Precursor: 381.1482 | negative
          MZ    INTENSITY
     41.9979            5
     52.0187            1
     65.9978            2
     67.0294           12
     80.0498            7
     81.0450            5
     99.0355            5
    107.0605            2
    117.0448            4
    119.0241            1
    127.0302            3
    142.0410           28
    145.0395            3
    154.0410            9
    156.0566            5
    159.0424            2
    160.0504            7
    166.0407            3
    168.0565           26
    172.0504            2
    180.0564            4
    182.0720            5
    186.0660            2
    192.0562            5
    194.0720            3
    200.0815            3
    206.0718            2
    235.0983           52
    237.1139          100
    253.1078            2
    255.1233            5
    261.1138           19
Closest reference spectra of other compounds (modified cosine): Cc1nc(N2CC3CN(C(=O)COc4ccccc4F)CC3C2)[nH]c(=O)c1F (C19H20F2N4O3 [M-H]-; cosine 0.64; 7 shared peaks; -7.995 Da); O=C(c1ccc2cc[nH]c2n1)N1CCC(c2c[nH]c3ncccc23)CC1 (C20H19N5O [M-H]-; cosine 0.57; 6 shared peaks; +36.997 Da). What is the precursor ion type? [M-H]-. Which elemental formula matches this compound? C19H19FN6O2. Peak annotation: 237.1139 C14H13N4-, 235.0983 C14H11N4-, 168.0565 C10H6N3-, 154.0410 C9H4N3-, 142.0410 C8H4N3-. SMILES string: Cc1nc(N2CC3CN(c4cc(=O)n5ccccc5n4)CC3C2)[nH]c(=O)c1F. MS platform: Orbitrap ID-X. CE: 60% (normalized).
